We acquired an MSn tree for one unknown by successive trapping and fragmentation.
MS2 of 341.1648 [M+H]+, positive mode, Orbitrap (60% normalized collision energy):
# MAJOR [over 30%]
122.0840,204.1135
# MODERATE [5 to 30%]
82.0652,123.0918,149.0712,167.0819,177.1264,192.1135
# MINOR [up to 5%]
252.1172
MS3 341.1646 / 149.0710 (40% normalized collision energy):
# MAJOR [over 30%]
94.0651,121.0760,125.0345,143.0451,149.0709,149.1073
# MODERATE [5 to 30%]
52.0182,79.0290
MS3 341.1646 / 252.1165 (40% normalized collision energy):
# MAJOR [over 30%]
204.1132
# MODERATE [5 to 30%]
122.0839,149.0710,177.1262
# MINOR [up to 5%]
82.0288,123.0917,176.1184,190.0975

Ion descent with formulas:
C15H25N4O3S+, minus C7H16N2O2S gives C8H9N2O+
C15H25N4O3S+, minus C3H7NO2 gives C12H18N3OS+
{"formula": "C15H24N4O3S", "smiles": "CON(C)C(=O)C(CCSC)NC(=O)c1cnc2n1CCCC2"}
